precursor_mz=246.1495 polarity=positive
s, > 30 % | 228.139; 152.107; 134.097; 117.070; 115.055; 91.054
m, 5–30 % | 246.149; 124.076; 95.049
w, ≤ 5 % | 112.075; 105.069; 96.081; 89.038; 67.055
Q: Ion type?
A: [M+H]+
Q: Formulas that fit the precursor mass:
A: C8H19N7S (-0.2 ppm), C12H20FNO3 (-2.0 ppm), C15H19NO2 (+2.6 ppm), C10H20ClN5 (+6.1 ppm), C10H19F4NO (+7.9 ppm); 6 CHNOPSFCl formulas within 10 ppm
Q: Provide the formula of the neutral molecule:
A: C15H19NO2
Q: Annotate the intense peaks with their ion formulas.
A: 228.139 C15H18NO+; 134.097 C9H12N+; 117.070 C9H9+; 115.055 C9H7+; 91.054 C7H7+
Q: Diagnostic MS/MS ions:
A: 91.054 = benzyl/tropylium
Q: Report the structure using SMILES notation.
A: O=C(NCC(CO)c1ccccc1)C1CC=CC1
Q: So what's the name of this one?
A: N-(3-hydroxy-2-phenylpropyl)cyclopent-3-ene-1-carboxamide
Q: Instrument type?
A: Bruker timsTOF Pro 2
Q: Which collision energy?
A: 20/40/60 eV combined
Q: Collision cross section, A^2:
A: 156.9
